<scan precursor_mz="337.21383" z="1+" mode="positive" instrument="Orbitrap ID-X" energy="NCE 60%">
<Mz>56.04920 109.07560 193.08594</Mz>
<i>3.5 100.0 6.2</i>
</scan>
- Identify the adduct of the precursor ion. [M+H]+
- Monoisotopic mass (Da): 336.2062
- What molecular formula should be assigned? C19H24N6
- What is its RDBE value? 11
- Structure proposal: Cc1c(CN2CCC(c3nncn3-c3ccccc3)CC2)cnn1C
